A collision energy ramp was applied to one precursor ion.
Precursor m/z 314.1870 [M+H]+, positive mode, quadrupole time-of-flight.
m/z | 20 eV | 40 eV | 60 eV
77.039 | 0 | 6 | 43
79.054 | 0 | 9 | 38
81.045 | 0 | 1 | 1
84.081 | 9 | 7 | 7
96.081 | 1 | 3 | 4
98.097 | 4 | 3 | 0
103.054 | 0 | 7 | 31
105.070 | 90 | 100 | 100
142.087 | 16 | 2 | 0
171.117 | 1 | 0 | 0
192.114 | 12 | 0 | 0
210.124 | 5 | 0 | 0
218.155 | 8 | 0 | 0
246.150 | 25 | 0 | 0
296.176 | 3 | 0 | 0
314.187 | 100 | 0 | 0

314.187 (C18H24N3O2+) is most intense at low collision energy but is overtaken by 105.070 (C8H9+) at high collision energy.
Question: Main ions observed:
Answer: 246.150 C15H20NO2+; 192.114 C10H14N3O+; 142.087 C7H12NO2+; 105.070 C8H9+; 103.054 C8H7+; 79.054 C6H7+; 77.039 C6H5+
Question: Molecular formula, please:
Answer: C18H23N3O2
Question: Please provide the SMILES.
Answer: O=C(COCCc1ccccc1)N1CCCC(n2cccn2)C1
